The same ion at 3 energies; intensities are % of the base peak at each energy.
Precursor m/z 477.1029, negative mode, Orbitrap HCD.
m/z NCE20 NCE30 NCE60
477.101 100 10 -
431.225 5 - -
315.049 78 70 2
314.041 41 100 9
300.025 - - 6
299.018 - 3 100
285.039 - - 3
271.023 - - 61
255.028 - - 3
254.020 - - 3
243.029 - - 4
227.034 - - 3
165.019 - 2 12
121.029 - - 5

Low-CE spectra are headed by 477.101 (C22H21O12-); high-CE spectra are headed by 299.018 (C15H7O7-).
Adduct	[M-H]-
Fragments	315.049 C16H11O7-, 314.041 C16H10O7-, 299.018 C15H7O7-, 271.023 C14H7O6-
Formula	C22H22O12
Class	Flavonoids / Flavonoid glycosides
Np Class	Shikimates and Phenylpropanoids / Flavonoids
Name	Rhamnetin 3-O-
Smiles	COc1cc(O)c2c(=O)c(OC3OC(CO)C(O)C(O)C3O)c(-c3ccc(O)c(O)c3)oc2c1
Reported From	Oxytropis strobilacea, Oxytropis racemosa
